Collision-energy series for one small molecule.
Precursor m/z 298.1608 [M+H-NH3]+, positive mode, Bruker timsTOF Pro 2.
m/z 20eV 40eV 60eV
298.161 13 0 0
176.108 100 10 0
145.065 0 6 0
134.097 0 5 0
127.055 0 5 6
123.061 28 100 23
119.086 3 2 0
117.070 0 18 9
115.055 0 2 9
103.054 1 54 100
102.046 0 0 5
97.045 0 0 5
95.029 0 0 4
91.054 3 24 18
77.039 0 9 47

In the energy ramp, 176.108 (C11H14NO+) starts as the base peak and 103.054 (C8H7+) ends as it.
Which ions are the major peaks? 176.108 C11H14NO+; 123.061 C8H8F+; 117.070 C9H9+; 103.054 C8H7+; 91.054 C7H7+; 77.039 C6H5+
From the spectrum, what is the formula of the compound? C19H23FN2O
Translate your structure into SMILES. CC(c1ccc(F)cc1)N(C)C(=O)CCC(N)c1ccccc1
